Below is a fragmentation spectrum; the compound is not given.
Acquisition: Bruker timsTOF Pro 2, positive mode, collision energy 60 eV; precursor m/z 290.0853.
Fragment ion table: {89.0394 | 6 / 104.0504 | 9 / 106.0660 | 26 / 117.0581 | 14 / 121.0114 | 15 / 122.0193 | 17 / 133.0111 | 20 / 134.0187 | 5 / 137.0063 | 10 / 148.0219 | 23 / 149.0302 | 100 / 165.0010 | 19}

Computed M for [M+H]+: 290.0853 - 1.0073 = 289.0780
36 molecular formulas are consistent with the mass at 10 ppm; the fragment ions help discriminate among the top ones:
C8H15N7OS2 +0.3 ppm, 100%
C12H16FNO4S -1.3 ppm, 100%
C15H15NO3S +2.6 ppm, 100%
C10H16ClN5OS +5.6 ppm, 100%
Coverage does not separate C15H15NO3S from C8H15N7OS2; the formula is C15H15NO3S (+2.6 ppm, RDBE 9).
Taking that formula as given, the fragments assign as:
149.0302 C8H7NS+, loss of C7H9O3
148.0219 C8H6NS+, loss of C7H10O3
134.0187 C8H6S+, loss of C7H10NO3
133.0111 C8H5S+, loss of C7H11NO3
Identified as CCOC(=O)c1cc2cc(NC(=O)C3CC3)ccc2s1 (molecular formula C15H15NO3S).
